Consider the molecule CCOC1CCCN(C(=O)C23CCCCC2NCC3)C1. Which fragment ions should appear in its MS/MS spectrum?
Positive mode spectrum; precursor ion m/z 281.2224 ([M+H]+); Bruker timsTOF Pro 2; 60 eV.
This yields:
<peaks>
124.112,100
95.086,39
82.066,18
122.097,14
79.055,11
96.083,10
84.081,10
81.071,9
</peaks>
